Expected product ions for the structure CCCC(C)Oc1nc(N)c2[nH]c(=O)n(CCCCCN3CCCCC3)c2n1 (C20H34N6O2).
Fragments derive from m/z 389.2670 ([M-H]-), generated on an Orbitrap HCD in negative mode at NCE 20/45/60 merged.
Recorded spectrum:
mz: [41.9981,79.0171,121.0151,122.0229,135.0309,178.0364,192.0516,275.1738,276.1819,318.1792,389.2653]
relInt: [11,11,10,8,7,4,3,17,3,71,100]
